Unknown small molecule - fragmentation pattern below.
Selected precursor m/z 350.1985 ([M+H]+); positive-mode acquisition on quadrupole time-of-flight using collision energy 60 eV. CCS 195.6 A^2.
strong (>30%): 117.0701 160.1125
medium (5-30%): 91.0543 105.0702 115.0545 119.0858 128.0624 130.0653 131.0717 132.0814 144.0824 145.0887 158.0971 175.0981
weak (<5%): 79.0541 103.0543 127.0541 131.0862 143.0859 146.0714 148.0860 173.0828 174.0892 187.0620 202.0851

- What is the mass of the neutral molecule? 349.1903
- Formula, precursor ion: C20H24N5O+
- Key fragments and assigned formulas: 160.1125 C11H14N+, 117.0701 C9H9+, 115.0545 C9H7+, 105.0702 C8H9+, 91.0543 C7H7+
- Write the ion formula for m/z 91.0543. C7H7+
- m/z 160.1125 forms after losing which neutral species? C9H10N4O
- Anything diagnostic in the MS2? 91.0543 = benzyl/tropylium
- Anyone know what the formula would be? C20H23N5O
- In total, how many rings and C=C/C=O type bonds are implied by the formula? 12
- Key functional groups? amide, tertiary amine, benzene ring, pyridine, pyrazole
- Give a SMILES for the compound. Cc1nn(C)c2ncc(NC(=O)C(C)N3CCc4ccccc4C3)cc12
- Name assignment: N-{1,3-dimethyl-1H-pyrazolo[3,4-b]pyridin-5-yl}-2-(1,2,3,4-tetrahydroisoquinolin-2-yl)propanamide
